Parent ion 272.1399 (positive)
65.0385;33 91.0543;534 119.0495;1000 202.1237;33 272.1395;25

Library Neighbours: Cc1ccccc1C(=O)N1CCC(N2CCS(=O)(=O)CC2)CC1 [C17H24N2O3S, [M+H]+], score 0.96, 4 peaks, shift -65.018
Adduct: [M+H]+
Candidate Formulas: C15H17N3O2 (+2.0 ppm), C12H21ClF3N (+4.3 ppm), C9H19F2N3O4 (-6.4 ppm); 18 CHNOPSFCl formulas within 10 ppm
Formula: C15H17N3O2
Fragments: 202.1237 C13H16NO+; 119.0495 C8H7O+; 91.0543 C7H7+
Smiles: Cc1ccc(C(=O)N2CCCCC2c2ncon2)cc1
Name: 1-(4-methylbenzoyl)-2-(1,2,4-oxadiazol-3-yl)piperidine
Instrument: Bruker timsTOF Pro 2
Collision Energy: stepped 20/40/60 eV
Ccs: 159.3
